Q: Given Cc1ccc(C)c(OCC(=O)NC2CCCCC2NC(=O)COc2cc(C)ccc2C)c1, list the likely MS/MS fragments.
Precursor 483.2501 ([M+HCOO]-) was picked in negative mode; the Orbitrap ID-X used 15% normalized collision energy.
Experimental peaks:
44.9975;50, 121.0649;12, 437.2428;100
